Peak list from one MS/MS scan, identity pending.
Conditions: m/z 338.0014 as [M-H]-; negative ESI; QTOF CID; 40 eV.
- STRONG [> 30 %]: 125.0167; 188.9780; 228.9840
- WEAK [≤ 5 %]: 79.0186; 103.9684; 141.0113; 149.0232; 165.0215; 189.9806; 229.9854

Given [M-H]-, one obtains M = 338.0014 + 1.0073 = 339.0087 Da.
Formula: C13H10ClN3O4S, +1.8 ppm, RDBE 10 (one of 108 candidates at 10 ppm).
Interpreting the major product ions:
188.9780 C7H6ClO2S-, loss of C6H3N3O2
125.0167 C7H6Cl-, loss of C6H3N3O4S
Record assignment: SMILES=Cc1c(Cl)cccc1S(=O)(=O)Nc1nnc(-c2ccco2)o1; formula=C13H10ClN3O4S
